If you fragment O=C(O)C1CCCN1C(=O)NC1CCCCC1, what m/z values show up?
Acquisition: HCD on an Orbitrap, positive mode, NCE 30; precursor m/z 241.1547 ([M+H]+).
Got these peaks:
70.065|71
83.085|9
116.070|100
